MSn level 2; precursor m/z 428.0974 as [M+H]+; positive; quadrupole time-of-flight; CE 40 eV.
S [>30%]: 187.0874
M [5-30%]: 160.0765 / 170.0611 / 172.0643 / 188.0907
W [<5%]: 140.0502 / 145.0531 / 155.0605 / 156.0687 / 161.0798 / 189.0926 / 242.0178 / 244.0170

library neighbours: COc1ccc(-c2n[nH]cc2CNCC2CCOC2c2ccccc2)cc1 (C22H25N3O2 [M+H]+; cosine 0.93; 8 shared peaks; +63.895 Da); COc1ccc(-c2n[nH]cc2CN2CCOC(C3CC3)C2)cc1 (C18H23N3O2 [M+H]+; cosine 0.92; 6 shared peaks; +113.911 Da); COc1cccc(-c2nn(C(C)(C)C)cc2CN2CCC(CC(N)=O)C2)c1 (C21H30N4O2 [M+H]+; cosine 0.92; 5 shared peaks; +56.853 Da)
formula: C21H22BrN3O2
precursor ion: C21H23BrN3O2+
rdbe: 12
smiles: COc1ccc(-c2n[nH]cc2CN2CCOC(c3ccccc3Br)C2)cc1
name: 2-(2-bromophenyl)-4-{[3-(4-methoxyphenyl)-1H-pyrazol-4-yl]methyl}morpholine
